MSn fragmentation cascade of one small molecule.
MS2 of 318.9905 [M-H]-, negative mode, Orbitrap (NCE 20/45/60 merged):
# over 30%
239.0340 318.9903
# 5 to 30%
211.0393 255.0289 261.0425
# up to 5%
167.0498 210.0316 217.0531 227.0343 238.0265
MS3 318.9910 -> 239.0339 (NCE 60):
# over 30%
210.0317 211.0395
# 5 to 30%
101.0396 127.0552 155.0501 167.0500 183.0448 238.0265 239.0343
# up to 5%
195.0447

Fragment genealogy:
C14H7O7S- -(O3S)-> C14H7O4-
Question: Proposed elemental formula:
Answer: C14H8O7S
Question: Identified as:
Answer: 3-Alizarinsulfonic acid
Question: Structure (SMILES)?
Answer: O=C1c2ccccc2C(=O)c2c1cc(S(=O)(=O)O)c(O)c2O
